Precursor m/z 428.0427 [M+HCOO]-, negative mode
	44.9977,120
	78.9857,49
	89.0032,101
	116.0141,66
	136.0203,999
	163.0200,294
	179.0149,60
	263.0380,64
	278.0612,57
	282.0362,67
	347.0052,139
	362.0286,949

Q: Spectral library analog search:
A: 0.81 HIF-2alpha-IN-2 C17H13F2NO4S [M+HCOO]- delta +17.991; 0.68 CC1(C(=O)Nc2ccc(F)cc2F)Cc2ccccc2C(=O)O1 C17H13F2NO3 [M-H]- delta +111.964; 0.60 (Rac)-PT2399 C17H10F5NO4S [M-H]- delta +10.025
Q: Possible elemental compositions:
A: C10H18ClF3N3O3PS (-0.6 ppm), C17H12F3NO4S (+1.5 ppm), C17H11Cl2N7 (-2.1 ppm), C12H19Cl2F3NO3P (+3.5 ppm); 85 CHNOPSFCl formulas within 5 ppm
Q: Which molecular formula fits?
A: C17H12F3NO4S
Q: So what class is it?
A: Organooxygen compounds / Ethers
Q: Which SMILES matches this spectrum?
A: CS(=O)(=O)c1ccc(Oc2cc(F)cc(C#N)c2)c2c1C(O)C(F)(F)C2
Q: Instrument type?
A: Orbitrap ID-X, MSn scans merged into one pseudo-MS2
Q: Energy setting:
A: NCE 15/20/40/60 merged
